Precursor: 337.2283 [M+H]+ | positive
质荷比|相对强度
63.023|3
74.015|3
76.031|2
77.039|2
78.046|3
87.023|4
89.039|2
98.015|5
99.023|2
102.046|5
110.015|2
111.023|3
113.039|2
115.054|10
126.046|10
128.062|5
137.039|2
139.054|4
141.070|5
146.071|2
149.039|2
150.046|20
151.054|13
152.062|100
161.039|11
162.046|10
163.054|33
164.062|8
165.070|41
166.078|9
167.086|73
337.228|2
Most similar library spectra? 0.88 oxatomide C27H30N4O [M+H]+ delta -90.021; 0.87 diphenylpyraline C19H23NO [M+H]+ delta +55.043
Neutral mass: 336.2202
Which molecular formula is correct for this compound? C22H28N2O
Deduce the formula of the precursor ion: C22H29N2O+
Major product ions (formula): 167.086 C13H11+, 165.070 C13H9+, 163.054 C13H7+, 162.046 C13H6+, 161.039 C13H5+
Annotated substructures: amide, tertiary amine, benzene ring, pyrrolidine
Inferred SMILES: CC(C)(C)NC(=O)C1CCN(C(c2ccccc2)c2ccccc2)C1
Instrument: Orbitrap ID-X, MSn scans merged into one pseudo-MS2
CE: stepped or merged NCE 20/30/40/60
